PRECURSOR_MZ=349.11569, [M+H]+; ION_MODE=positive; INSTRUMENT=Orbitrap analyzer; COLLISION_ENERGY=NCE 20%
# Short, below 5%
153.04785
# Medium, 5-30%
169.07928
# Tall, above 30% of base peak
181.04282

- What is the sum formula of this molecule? C16H20N4OS2
- Structural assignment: Cc1cc(C)nc(SCC(=O)Nc2nc3c(s2)CC(C)CC3)n1
